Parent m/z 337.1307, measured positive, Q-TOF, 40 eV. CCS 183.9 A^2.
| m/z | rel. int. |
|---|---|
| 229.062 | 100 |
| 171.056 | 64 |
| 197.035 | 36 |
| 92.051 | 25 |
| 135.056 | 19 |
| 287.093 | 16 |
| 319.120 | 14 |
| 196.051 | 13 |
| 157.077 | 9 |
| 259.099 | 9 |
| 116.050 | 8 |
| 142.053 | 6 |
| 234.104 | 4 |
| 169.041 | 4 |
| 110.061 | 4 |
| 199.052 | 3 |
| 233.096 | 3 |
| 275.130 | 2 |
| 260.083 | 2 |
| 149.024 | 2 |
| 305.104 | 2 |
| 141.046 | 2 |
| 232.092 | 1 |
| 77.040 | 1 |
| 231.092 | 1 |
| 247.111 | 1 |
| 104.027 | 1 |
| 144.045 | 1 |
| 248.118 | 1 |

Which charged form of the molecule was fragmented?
[M+H]+
Candidate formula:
C18H16N4O3
Structure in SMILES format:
COC(=O)c1cc(C(=O)Nc2cc(C)ccn2)n(-c2ccccc2)n1
